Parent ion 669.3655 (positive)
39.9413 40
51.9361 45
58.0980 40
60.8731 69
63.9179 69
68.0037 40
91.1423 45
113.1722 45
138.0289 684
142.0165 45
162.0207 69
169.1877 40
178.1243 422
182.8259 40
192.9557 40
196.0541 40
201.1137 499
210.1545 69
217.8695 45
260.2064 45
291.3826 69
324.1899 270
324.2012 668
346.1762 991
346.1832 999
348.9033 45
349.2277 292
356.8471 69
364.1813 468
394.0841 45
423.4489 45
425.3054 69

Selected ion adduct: [2M+Na]+. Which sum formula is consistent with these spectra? C21H25NO2. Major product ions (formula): 346.1762 C21H25NNaO2+; 178.1243 C11H16NO+. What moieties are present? amide; alcohol; benzene ring; pyrrolidine. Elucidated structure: Cc1ccc(C)c(CC(=O)N2CCC(CO)(c3ccccc3)C2)c1. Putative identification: 2-(2,5-dimethylphenyl)-1-[3-(hydroxymethyl)-3-phenylpyrrolidin-1-yl]ethan-1-one. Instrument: Bruker timsTOF Pro 2. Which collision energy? 60 eV. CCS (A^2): 254.2.
